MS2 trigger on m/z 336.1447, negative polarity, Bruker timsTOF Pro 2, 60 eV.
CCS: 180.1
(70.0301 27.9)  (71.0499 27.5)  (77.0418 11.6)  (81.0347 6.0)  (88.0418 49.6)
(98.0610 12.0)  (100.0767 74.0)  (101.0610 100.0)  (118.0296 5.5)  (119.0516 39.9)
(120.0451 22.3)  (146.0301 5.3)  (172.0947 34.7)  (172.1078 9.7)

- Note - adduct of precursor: [M-H]-
- Formula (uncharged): C17H23NO6
- Assign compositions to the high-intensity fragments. 101.0610 C5H9O2-; 100.0767 C5H10NO-; 88.0418 C3H6NO2-
- Functional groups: carboxylic acid; amide; methoxy; benzene ring
- Known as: 2-methoxy-5-({2-[(oxolan-2-yl)methoxy]propanamido}methyl)benzoic acid
- Tentative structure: COc1ccc(CNC(=O)C(C)OCC2CCCO2)cc1C(=O)O
